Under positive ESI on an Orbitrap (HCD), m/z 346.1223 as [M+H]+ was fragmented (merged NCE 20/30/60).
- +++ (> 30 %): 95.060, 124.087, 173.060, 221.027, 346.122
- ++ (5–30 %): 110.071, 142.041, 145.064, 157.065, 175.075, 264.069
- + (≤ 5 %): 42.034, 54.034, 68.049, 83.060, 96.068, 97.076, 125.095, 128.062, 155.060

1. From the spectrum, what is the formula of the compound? C17H19N3O3S
2. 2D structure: S(=O)(=O)(c1ccc(OC)c2ccccc12)N(C)Cc1cnn(C)c1
